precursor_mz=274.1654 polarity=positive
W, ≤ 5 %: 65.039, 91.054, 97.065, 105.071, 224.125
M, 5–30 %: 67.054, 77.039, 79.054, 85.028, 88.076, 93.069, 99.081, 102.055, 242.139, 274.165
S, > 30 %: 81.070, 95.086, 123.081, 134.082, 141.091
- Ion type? [M+H]+
- Neutral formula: C13H23NO5
- Looking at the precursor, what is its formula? C13H24NO5+
- Substructures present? carboxylic acid; amide; methoxy
- 2D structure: C(CN(CC(=O)O)C(=O)CCC1CCC(C)O1)OC
- MS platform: Bruker timsTOF Pro 2
- Collision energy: stepped 20/40/60 eV
- CCS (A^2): 160.4
